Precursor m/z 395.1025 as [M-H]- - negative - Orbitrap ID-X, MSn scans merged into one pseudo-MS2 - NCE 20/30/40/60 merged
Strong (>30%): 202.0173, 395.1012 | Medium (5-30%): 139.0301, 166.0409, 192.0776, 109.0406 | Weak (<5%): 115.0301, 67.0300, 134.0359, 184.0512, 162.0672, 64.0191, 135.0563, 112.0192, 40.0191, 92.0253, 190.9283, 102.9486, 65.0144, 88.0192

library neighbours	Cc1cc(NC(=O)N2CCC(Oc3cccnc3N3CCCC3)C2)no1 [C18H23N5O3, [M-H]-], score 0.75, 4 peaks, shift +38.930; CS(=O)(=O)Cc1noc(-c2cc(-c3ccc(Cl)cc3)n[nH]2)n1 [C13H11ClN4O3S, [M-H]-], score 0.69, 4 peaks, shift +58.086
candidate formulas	C14H22F2N4O3S2 (-0.9 ppm), C19H17ClN6O2 (-0.9 ppm), C17H21N2O7P (+2.9 ppm), C14H25ClF4N2S2 (+3.5 ppm), C11H15F3N8O5 (-5.0 ppm); 95 CHNOPSFCl formulas within 5 ppm
formula	C19H17ClN6O2
precursor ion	C19H16ClN6O2-
smiles	CC(=O)c1cc(C(=O)NC(C)Cn2ccc(-c3ccc(C#N)c(Cl)c3)n2)[nH]n1
